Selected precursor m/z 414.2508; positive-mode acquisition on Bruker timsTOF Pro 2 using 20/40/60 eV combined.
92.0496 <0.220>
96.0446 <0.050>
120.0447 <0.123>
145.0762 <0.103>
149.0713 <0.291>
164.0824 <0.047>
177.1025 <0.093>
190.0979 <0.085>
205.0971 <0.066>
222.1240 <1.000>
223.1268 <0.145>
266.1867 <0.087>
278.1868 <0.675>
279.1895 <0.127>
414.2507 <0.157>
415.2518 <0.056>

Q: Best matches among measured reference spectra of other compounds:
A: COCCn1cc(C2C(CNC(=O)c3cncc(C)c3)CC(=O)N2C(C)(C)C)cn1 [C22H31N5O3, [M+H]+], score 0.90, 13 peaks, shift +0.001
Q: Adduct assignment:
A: [M+H]+
Q: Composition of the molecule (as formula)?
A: C22H31N5O3
Q: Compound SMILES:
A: COCCn1cc(C2C(CNC(=O)c3cccc(C)n3)CC(=O)N2C(C)(C)C)cn1
